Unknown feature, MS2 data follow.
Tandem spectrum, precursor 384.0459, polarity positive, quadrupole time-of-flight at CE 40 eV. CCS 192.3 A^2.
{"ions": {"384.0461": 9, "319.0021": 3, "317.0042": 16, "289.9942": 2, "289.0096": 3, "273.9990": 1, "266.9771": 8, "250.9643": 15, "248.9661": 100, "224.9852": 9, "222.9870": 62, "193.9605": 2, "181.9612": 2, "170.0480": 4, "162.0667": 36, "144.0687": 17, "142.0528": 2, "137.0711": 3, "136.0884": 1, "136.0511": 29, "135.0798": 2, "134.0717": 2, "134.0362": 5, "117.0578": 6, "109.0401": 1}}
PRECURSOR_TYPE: [M+H]+. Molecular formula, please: C17H14BrN5O. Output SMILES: n1cn(-c2ccc(Br)cc2)cc1C(=O)Nc1cnc(C2CC2)nc1.
